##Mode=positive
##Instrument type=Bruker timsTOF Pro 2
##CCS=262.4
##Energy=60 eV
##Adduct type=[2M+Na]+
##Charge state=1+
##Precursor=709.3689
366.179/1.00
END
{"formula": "C19H25N3O3", "fragments": "366.179 C19H25N3NaO3+"}
